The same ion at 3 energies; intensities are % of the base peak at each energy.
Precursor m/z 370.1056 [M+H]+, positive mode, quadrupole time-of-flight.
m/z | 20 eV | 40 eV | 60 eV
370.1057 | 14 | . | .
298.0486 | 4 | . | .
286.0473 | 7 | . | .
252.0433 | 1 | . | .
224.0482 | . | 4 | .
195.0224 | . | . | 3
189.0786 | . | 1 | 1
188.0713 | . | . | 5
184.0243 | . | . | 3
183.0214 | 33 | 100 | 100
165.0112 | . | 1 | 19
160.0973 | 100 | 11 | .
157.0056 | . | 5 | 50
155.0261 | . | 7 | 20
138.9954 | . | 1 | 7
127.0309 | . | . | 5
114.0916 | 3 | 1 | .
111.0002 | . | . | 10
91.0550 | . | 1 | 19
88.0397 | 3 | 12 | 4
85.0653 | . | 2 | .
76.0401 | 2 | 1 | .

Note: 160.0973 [C7H14NO3+] is the top peak at low CE, replaced by 183.0214 [C9H8ClO2+] once the energy is high.
{"formula": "C17H20ClNO6", "smiles": "O=C(O)CN(C(=O)Cc1cc(Cl)c2c(c1)OCCO2)C1CCOCC1"}
